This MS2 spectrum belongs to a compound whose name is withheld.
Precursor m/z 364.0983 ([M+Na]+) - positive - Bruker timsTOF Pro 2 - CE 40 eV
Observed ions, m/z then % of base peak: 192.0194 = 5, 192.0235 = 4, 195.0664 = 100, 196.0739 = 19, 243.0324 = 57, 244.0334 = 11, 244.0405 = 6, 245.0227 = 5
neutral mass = 341.1086
precursor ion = C19H19NNaO3S+
fragments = 244.0405 C11H11NNaO2S+; 243.0324 C11H10NNaO2S+; 196.0739 C11H11NNaO+; 195.0664 C11H10NNaO+
formula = C19H19NO3S
rdbe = 11
groups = methoxy, benzene ring
smiles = COc1cccc(CS(=O)Cc2nc(-c3ccccc3)oc2C)c1
